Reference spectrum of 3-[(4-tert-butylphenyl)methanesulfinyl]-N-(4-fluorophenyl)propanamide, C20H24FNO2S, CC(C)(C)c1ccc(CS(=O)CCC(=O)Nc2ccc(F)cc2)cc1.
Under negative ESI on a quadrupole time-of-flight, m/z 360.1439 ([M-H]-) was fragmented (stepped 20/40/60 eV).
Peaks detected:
mass_to_charge <- c(74.9911, 110.0418, 150.0363, 164.0520, 166.0142, 194.0085, 196.0249, 201.1280, 213.0268, 360.1456)
abundance <- c(2, 7, 5, 48, 4, 24, 12, 2, 100, 7)
ann <- c("C2H3OS-", "C6H5FN-", "C8H5FNO-", "C9H7FNO-", "C8H5FNS-", "C9H5FNOS-", "C9H7FNOS-", NA, "C9H8FNO2S-", "C20H23FNO2S-")
Ion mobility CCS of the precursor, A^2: 193.3
